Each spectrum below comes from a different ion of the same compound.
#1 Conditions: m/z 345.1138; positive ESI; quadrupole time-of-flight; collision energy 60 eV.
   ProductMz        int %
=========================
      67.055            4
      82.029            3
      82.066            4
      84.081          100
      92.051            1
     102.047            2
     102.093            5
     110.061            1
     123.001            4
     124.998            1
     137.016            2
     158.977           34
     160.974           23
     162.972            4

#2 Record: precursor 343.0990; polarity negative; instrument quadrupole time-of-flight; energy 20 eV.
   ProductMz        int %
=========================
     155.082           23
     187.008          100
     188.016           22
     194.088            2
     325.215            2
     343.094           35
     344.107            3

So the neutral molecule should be 344.1065 from 345.1138 as [M+H]+, 344.1063 from 343.0990 as [M-H]-.
- MolecularFormula: C16H22Cl2N2O2
- Major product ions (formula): from the [M-H]- precursor, 187.008 C9H9Cl2-; 155.082 C7H11N2O2-
- Annotated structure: CC(C)(CNC(=O)N1CCCC(O)C1)c1ccc(Cl)c(Cl)c1
